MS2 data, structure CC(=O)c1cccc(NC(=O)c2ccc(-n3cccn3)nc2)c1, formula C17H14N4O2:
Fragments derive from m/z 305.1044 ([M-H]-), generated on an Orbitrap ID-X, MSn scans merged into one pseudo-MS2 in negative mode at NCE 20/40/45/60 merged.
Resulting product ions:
# SMALL PEAKS
117.0221 / 118.0298 / 89.0271 / 65.0145 / 40.0191
# MID-SIZE PEAKS
160.0402 / 117.0458 / 94.0298 / 92.0505 / 50.0035 / 41.0031 / 66.0348
# BIG PEAKS
305.1035 / 67.0296 / 144.0565 / 93.0458 / 41.9984
